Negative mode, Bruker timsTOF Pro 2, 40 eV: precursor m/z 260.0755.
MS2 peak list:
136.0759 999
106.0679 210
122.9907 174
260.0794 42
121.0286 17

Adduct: [M-H]-
Neutral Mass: 261.0823
Precursor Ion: C14H14NO2S-
Fragments: 136.0759 C8H10NO-; 122.9907 C6H3OS-
Formula: C14H15NO2S
Rdbe: 8
Groups: amide, methoxy, benzene ring, thiophene
Smiles: COCc1cccc(NC(=O)Cc2ccsc2)c1
Name: N-[3-(methoxymethyl)phenyl]-2-(thiophen-3-yl)acetamide
